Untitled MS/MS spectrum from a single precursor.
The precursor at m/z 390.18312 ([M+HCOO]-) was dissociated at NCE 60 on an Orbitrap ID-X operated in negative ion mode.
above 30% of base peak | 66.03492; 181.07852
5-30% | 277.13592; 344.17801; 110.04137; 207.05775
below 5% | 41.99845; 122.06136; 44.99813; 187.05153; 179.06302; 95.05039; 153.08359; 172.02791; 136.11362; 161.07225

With [M+HCOO]- as the ion type, we get M = 390.18312 - 44.9982 = 345.1849.
Mass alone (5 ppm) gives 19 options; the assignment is C19H24FN3O2, error -1.0 ppm, RDBE 9.
Main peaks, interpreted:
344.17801 C19H23FN3O2-, loss of formic acid from the adduct (CH2O2)
277.13592 C15H18FN2O2-, loss of C5H7NO2
207.05775 C10H8FN2O2-, loss of C10H17NO2
181.07852 C9H10FN2O-, loss of C11H15NO3
110.04137 C6H5FN-, loss of C14H20N2O4
66.03492 C4H4N-, loss of C16H21FN2O4
41.99845 CNO-, loss of C19H25FN2O3; cyanate
Conclusion: 2-fluoro-N,N-dimethyl-5-{[4-methyl-2-(1H-pyrrol-1-yl)pentanoyl]amino}benzamide, C19H24FN3O2, CC(C)CC(C(=O)Nc1ccc(F)c(C(=O)N(C)C)c1)n1cccc1.
